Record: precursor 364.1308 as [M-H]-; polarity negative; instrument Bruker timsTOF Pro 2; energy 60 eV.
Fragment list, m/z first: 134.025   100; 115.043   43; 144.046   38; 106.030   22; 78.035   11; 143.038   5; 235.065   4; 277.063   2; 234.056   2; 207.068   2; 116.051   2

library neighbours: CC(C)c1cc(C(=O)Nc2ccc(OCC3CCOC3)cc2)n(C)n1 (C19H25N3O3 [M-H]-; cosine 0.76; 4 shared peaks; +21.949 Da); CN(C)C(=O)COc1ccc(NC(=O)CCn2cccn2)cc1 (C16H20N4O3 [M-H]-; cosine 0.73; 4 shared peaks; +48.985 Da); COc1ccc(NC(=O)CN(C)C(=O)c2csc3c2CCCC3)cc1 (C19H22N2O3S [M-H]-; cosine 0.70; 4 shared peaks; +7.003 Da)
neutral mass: 365.1376
candidate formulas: C20H19N3O4 (+1.4 ppm), C17H23ClF3NO2 (+3.1 ppm), C19H22F2NO2P (+6.7 ppm), C9H25ClFN7O3S (-8.6 ppm), C8H25ClFN9S2 (+9.3 ppm); 90 CHNOPSFCl formulas within 10 ppm
formula: C20H19N3O4
name: N-{4-[(dimethylcarbamoyl)methoxy]phenyl}-1-oxo-1,2-dihydroisoquinoline-3-carboxamide
smiles: CN(C)C(=O)COc1ccc(NC(=O)c2cc3ccccc3c(=O)[nH]2)cc1
